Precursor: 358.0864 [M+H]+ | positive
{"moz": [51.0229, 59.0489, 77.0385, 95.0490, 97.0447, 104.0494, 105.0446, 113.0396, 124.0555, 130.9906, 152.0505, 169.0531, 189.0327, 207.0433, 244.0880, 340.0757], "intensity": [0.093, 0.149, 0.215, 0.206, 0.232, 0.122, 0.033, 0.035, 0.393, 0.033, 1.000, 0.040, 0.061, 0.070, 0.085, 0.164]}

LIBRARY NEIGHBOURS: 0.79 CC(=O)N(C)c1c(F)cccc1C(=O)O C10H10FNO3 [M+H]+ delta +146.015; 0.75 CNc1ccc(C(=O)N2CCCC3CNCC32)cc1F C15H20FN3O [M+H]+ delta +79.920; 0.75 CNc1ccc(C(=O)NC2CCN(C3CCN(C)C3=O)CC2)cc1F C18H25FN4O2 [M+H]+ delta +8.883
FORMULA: C14H16FN3O5S
FRAGMENTS: 340.0757 C14H15FN3O4S+; 152.0505 C8H7FNO+; 124.0555 C7H7FN+; 97.0447 C6H6F+; 77.0385 C6H5+
GROUPS: carboxylic acid; methoxy; aniline nitrogen; sulfonamide; benzene ring; pyrazole; aryl fluoride
SMILES: COCCn1cc(S(=O)(=O)Nc2c(F)ccc(C)c2C(=O)O)cn1
NAME: 3-fluoro-2-[1-(2-methoxyethyl)-1H-pyrazole-4-sulfonamido]-6-methylbenzoic acid
INSTRUMENT: Orbitrap ID-X, MSn scans merged into one pseudo-MS2
COLLISION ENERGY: NCE 15/20/40/60 merged
